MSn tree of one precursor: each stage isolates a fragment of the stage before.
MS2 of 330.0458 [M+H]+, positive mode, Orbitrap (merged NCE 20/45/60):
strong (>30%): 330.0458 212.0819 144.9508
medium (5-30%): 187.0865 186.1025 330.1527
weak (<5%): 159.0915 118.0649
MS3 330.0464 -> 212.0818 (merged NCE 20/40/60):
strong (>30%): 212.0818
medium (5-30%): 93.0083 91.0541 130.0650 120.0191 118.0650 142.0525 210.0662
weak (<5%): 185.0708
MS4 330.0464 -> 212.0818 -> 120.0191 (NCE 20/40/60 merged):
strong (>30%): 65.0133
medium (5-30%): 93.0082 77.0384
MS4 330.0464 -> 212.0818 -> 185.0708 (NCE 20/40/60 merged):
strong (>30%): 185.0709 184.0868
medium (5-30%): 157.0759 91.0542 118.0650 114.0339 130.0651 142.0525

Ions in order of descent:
C16H13ClN3OS+ -(C4H3ClS)-> C12H10N3O+ -(C7H8)-> C5H2N3O+
C16H13ClN3OS+ -(C4H3ClS)-> C12H10N3O+ -(CHN)-> C11H9N2O+
FORMULA	C16H12ClN3OS
SMILES	Cc1ccc(-c2ncc(NC(=O)c3ccc(Cl)s3)cn2)cc1
